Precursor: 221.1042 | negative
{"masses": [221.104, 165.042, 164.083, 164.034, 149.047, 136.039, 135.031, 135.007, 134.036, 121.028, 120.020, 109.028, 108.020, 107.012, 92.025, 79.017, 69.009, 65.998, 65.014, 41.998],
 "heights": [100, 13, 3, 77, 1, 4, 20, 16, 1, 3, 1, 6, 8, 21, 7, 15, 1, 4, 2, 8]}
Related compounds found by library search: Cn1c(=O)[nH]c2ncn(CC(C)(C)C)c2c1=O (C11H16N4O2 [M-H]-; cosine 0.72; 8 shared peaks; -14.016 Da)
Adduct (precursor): [M-H]-
Calc. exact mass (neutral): 222.1117
Best-fit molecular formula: C10H14N4O2
Resolved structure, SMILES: CC(C)Cn1c(=O)n(C)c(=O)c2[nH]cnc21
Compound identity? 3-Isobutyl-1-methylxanthine
Instrument: Orbitrap ID-X, MSn scans merged into one pseudo-MS2
Collision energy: stepped or merged NCE 20/40/45/60
